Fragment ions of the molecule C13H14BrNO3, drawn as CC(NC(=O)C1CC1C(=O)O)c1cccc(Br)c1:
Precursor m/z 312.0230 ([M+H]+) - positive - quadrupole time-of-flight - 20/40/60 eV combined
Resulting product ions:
77.0392 5
78.0469 17
103.0547 24
104.0625 100
112.0397 59
113.0238 20
130.0501 14
182.9807 99
